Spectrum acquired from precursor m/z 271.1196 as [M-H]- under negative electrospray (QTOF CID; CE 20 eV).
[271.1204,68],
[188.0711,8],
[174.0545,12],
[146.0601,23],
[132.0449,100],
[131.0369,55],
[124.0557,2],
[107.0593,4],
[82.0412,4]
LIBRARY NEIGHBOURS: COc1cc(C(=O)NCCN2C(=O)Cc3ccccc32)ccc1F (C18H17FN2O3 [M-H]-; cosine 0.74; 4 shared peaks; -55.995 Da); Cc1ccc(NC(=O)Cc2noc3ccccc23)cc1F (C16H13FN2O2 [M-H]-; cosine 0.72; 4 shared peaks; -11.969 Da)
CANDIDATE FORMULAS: C14H16N4O2 (-1.7 ppm), C9H19F3N4S (-5.1 ppm), C8H21ClN4O4 (+6.4 ppm); 20 CHNOPSFCl formulas within 10 ppm
FORMULA: C14H16N4O2
RDBE: 9
SMILES: Cc1cn(CC(O)COc2cccc3[nH]ccc23)nn1
